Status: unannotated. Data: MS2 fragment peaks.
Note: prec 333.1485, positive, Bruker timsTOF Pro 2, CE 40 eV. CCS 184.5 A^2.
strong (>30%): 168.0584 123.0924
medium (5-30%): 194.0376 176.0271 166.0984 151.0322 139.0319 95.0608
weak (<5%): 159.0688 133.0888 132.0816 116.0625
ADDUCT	[M+H]+
FORMULA	C17H21ClN4O
SMILES	CC(Cc1cc(C)[nH]n1)NC(=O)N1CCc2ccc(Cl)cc2C1
